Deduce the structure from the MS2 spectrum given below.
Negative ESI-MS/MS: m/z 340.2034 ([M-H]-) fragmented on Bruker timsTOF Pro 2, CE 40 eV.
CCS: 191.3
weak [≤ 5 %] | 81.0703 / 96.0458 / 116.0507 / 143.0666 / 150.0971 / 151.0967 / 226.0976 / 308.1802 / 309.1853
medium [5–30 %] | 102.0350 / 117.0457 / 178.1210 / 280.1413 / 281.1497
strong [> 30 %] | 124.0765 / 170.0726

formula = C20H27N3O2
groups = amide; methoxy; aniline nitrogen; nitrile; benzene ring; piperidine
smiles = COCCC1(C(=O)NC2CCN(c3ccc(C#N)cc3)CC2)CCC1
